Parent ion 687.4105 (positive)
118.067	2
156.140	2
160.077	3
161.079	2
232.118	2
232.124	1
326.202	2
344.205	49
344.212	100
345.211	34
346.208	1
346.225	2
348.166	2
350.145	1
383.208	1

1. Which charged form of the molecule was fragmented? [2M+H]+
2. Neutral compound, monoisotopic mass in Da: 343.2008
3. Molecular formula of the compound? C18H25N5O2
4. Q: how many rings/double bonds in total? 9
5. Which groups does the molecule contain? amide; benzene ring
6. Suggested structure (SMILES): CC(NC(=O)CCC(C)(C)C)C(=O)Nc1ccc(-n2cncn2)cc1
7. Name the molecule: 4,4-dimethyl-N-(1-{[4-(1H-1,2,4-triazol-1-yl)phenyl]carbamoyl}ethyl)pentanamide
8. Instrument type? Bruker timsTOF Pro 2
9. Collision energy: 20/40/60 eV combined
10. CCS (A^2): 276.7
